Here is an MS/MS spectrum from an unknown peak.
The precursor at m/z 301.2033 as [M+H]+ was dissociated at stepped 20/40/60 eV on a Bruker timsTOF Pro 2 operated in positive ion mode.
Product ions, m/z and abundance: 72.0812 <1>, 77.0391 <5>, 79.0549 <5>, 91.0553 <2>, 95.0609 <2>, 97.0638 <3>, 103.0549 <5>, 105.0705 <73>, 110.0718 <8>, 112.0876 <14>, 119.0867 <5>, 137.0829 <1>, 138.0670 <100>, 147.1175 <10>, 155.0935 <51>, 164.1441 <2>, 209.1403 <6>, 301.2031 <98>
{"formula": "C17H24N4O", "name": "3-(1,5-dimethyl-1H-pyrazol-3-yl)-1-[2-methyl-2-(2-methylphenyl)propyl]urea", "smiles": "Cc1ccccc1C(C)(C)CNC(=O)Nc1cc(C)n(C)n1"}
